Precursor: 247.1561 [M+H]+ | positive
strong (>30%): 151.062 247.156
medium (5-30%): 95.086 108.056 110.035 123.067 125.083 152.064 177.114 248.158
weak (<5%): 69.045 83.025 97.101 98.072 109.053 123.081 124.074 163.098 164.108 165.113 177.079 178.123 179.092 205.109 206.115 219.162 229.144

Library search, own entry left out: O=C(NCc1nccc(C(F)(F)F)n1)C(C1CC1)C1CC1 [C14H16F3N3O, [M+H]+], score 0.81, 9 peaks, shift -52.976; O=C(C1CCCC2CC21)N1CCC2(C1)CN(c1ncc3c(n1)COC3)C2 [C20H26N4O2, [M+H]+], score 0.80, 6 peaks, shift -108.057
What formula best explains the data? C13H18N4O
Putative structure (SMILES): O=C(C(C1CC1)C1CC1)N1CCn2ncnc2C1
MS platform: Bruker timsTOF Pro 2
Which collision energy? 20 eV
Collision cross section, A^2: 161.8
